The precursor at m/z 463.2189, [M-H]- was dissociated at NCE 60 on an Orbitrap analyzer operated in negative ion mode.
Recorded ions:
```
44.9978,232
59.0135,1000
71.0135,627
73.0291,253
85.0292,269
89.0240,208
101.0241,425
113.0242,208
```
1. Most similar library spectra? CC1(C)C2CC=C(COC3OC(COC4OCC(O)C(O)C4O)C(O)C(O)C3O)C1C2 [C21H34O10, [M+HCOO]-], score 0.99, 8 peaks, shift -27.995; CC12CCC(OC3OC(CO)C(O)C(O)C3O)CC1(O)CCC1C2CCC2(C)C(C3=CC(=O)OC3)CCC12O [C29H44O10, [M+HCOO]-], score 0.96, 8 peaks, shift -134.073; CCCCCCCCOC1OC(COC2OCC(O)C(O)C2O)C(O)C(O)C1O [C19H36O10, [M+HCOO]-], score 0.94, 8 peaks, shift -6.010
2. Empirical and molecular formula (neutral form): C21H36O11
3. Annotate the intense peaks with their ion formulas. 101.0241 C4H5O3-; 71.0135 C3H3O2-; 59.0135 C2H3O2-
4. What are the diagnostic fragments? 113.0242 = hexuronic-acid or hexose ring fragment, 59.0135 = acetate or sugar cross-ring ion
5. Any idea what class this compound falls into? Organic oxygen compounds > Organooxygen compounds > Carbohydrates and carbohydrate conjugates
6. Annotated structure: CC12CCC(C(OC3OC(COC4OCC(O)(CO)C4O)C(O)C(O)C3O)C1)C(C)(C)O2
